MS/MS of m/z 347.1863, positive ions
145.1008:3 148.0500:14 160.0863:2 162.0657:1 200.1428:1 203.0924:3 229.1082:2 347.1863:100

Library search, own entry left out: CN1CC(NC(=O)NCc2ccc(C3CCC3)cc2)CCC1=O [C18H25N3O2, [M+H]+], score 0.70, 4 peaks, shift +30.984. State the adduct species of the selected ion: [M+H]+. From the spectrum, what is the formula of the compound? C21H22N4O. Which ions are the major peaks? 203.0924 C10H11N4O+, 148.0500 C7H6N3O+, 145.1008 C11H13+. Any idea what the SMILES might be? Cc1ccccc1C1CC(N(C(=O)c2cnc3nccn3c2)C2CC2)C1. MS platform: Orbitrap ID-X. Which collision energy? NCE 20.
